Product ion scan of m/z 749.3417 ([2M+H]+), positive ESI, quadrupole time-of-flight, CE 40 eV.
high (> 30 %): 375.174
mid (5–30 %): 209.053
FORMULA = C18H20F2N6O
